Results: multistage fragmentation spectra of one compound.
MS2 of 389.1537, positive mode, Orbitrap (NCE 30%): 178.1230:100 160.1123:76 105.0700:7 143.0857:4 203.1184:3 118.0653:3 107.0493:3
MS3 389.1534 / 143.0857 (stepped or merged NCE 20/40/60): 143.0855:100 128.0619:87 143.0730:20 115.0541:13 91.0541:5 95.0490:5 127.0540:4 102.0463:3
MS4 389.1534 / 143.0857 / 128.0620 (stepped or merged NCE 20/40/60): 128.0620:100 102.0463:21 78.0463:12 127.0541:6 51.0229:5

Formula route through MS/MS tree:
C20H25N2O4S+, minus C9H14N2O4S gives C11H11+, minus CH3 gives C10H8+
Adduct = [M+H]+
Formula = C20H24N2O4S
Smiles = CC1CN(C(=O)NCc2ccc(S(C)(=O)=O)cc2)CC(c2ccccc2)O1
